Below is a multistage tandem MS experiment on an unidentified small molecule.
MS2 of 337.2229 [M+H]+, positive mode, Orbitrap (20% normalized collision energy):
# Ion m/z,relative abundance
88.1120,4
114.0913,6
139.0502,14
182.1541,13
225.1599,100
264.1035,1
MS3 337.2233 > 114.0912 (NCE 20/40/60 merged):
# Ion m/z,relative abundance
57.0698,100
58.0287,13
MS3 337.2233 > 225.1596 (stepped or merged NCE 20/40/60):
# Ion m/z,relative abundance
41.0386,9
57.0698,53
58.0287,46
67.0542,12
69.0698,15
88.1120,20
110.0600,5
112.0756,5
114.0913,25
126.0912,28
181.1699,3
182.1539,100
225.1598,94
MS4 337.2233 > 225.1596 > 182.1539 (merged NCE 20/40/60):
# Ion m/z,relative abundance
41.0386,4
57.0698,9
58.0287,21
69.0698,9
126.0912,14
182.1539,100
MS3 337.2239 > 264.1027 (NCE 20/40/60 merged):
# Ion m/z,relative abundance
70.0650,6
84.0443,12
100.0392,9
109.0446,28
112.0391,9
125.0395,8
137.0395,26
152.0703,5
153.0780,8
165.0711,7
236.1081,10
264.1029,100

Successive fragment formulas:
C17H29N4O3+ -(C11H17N3O2)-> C6H12NO+
C17H29N4O3+ -(C5H8N2O)-> C12H21N2O2+ -(CHNO)-> C11H20NO+
Formula: C17H28N4O3
Smiles: CCCCN(C)C(=O)C1CCN(C(=O)c2cn(C)c(=O)n2C)CC1
